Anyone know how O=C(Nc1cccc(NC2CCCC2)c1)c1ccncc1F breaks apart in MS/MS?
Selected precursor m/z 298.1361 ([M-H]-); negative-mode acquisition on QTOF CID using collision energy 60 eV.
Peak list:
76.0206 (100), 96.0261 (85, C5H3FN-), 133.0404 (35, C7H5N2O-)
Collision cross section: 178.6
